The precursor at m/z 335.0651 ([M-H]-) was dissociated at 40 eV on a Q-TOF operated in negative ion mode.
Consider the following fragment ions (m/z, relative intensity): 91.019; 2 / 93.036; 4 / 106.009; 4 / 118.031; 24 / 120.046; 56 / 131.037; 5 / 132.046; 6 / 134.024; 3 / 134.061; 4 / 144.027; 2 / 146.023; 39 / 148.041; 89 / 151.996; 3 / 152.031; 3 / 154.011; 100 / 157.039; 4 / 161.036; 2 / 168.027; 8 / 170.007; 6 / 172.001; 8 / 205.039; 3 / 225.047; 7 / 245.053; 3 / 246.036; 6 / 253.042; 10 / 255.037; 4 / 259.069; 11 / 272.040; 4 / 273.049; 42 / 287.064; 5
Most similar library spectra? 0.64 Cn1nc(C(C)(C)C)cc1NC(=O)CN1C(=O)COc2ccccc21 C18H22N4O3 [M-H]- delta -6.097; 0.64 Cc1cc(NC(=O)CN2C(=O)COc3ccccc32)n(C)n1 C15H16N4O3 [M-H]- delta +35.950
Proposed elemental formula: C16H11F3N2O3
Interpreted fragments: 154.011 C7H2F2NO-, 148.041 C8H6NO2-, 120.046 C7H6NO-
Functional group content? amide, lactam, benzene ring, aryl fluoride
Enter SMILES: O=C(CN1C(=O)COc2ccccc21)Nc1ccc(F)c(F)c1F
